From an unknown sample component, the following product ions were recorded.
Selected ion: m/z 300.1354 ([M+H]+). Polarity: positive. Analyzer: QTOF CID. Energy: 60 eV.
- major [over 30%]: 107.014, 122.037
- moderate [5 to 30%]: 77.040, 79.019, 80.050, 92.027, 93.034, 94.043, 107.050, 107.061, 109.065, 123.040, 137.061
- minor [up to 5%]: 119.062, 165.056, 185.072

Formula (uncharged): C16H17N3O3
Please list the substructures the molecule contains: amide; methoxy; benzene ring; pyrimidine
Molecular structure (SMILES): c1ncc2c(n1)CCN(C(=O)c1cc(OC)cc(OC)c1)C2
